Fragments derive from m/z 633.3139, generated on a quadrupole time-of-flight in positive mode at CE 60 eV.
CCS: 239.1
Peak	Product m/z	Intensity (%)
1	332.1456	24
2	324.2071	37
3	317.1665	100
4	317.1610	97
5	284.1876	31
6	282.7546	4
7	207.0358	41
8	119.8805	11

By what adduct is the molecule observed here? [2M+H]+. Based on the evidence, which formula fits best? C16H20N4O3.
